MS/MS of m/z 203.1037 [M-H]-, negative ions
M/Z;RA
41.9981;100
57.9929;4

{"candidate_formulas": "C8H16N2O4 (-0.1 ppm)", "formula": "C8H16N2O4", "fragments": "57.9929 CNO2-, 41.9981 CNO-", "class": "Organic acids and derivatives > Carboxylic acids and derivatives > Carboxylic acid derivatives", "smiles": "O=C(CCCCCCC(=O)NO)NO", "name": "Suberohydroxamic acid", "instrument": "Orbitrap ID-X", "collision_energy": "60% (normalized)"}
